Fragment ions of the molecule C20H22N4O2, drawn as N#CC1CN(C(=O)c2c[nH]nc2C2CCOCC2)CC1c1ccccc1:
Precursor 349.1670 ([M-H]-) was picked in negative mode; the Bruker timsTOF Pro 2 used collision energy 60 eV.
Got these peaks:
77.0398 / 6 = C6H5-
106.0539 / 23 = C6H6N2-
118.0661 / 14 = C8H8N-
119.0613 / 8 = C7H7N2-
121.0406 / 58 = C6H5N2O-
121.0775 / 100 = C7H9N2-
128.0508 / 16 = C9H6N-
133.0407 / 91 = C7H5N2O-
133.0771 / 13 = C8H9N2-
134.0482 / 9 = C7H6N2O-
135.0556 / 23 = C7H7N2O-
142.0674 / 12 = C10H8N-
145.0648 / 8 = C10H9O-
147.0560 / 14 = C8H7N2O-
149.0711 / 8 = C8H9N2O-
150.0444 / 6 = C7H6N2O2-
151.0881 / 10 = C8H11N2O-
160.0514 / 7 = C8H6N3O-
176.0842 / 52 = C9H10N3O-
190.0988 / 9 = C10H12N3O-
